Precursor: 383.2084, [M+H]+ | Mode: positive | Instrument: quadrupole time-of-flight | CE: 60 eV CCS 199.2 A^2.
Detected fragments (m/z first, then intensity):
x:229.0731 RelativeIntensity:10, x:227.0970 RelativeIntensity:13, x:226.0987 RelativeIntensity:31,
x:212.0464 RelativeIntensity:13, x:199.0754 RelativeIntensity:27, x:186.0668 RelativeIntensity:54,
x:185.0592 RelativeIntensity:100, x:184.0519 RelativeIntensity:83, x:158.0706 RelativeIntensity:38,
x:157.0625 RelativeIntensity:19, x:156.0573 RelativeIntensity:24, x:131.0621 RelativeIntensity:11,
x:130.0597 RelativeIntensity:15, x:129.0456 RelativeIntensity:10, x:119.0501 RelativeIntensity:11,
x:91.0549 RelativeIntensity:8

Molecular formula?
C21H26N4O3
Candidate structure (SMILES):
CCC1(CO)CCCN1C(=O)c1cc(-c2ccco2)nc2c1cnn2C(C)C
